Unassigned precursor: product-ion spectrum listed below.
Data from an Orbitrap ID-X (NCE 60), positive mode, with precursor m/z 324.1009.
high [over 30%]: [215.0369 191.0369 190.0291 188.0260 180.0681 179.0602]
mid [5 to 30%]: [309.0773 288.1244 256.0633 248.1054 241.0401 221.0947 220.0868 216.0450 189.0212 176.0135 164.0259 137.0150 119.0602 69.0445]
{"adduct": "[M+H]+", "formula": "C17H14ClN5", "smiles": "c1cc(Cl)ccc1-c1c(C)nn2c(-n3ccnc3)cc(C)nc12", "name": "3-(4-chlorophenyl)-7-(1H-imidazol-1-yl)-2,5-dimethylpyrazolo[1,5-a]pyrimidine"}
